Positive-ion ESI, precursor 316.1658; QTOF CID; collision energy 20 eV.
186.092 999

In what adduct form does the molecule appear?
[M+H]+
Q: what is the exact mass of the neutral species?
315.1583
Formulas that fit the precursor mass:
C17H21N3O3 (+0.7 ppm), C15H23F2N3S (+1.4 ppm), C15H18FN7 (-7.1 ppm), C11H26ClN3O5 (+7.7 ppm); 35 CHNOPSFCl formulas within 10 ppm
Assigned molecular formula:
C17H21N3O3
Major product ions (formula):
186.092 C12H12NO+
Structure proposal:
CCCn1cc(C(=O)N2CCOC(C(N)=O)C2)c2ccccc21
